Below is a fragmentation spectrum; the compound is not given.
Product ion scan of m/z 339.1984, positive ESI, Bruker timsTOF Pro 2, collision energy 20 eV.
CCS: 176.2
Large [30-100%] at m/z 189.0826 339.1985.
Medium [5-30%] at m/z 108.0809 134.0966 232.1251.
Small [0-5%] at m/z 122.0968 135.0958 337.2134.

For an [M+H]+ ion, the uncharged species has mass 339.1984 - 1.0073 = 338.1911 Da.
Mass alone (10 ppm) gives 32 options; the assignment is C20H23FN4, error +1.3 ppm, RDBE 11.
Peak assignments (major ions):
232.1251 C13H15FN3+, loss of C7H9N
189.0826 C11H10FN2+, loss of C9H14N2
134.0966 C9H12N+, loss of C11H12FN3
122.0968 C8H12N+, loss of C12H12FN3
108.0809 C7H10N+, loss of C13H14FN3
Structural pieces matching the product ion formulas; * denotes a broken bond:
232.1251 *C(C)NCc1cn(-c2cccc(F)c2)nc1C
189.0826 *Cc1cn(-c2cccc(F)c2)nc1C
134.0966 *C(C)c1ccncc1CC
108.0809 *c1ccncc1CC
Everything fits [1-(3-ethylpyridin-4-yl)ethyl]({[1-(3-fluorophenyl)-3-methyl-1H-pyrazol-4-yl]methyl})amine, C20H23FN4, SMILES CCc1cnccc1C(C)NCc1cn(-c2cccc(F)c2)nc1C.
